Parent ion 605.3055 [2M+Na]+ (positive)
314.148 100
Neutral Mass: 291.1583
Formula: C15H21N3O3
Instrument: Bruker timsTOF Pro 2
Collision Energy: 40 eV
Ccs: 256.1
